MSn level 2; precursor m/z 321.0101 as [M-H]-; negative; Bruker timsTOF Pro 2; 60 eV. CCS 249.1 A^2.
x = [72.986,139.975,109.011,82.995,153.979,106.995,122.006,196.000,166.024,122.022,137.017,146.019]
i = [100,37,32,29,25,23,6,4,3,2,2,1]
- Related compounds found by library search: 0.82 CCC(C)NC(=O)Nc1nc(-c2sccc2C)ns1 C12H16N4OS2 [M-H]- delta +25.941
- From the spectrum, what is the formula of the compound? C10H9F3N4OS2
- Fragment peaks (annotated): 196.000 C7H6N3S2-; 82.995 C4H3S-
- Inferred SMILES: FC(F)(F)CNC(=O)Nc1nc(-c2sccc2C)ns1
